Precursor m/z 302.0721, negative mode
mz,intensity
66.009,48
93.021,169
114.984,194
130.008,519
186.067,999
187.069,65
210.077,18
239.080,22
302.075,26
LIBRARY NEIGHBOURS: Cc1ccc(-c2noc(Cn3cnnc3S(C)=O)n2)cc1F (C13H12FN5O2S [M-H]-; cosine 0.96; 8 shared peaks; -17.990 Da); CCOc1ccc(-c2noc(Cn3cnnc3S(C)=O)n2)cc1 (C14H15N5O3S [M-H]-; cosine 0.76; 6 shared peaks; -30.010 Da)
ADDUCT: [M-H]-
NEUTRAL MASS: 303.0790
CANDIDATE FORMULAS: C14H19Cl2NO2 (+0.3 ppm), C13H13N5O2S (+1.3 ppm), C7H18ClN5O4S (+8.5 ppm); 48 CHNOPSFCl formulas within 10 ppm
FORMULA: C13H13N5O2S
SMILES: n1cn(Cc2nc(-c3cccc(C)c3)no2)c(S(C)=O)n1
INSTRUMENT: Bruker timsTOF Pro 2
COLLISION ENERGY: 20 eV
CCS: 174.4
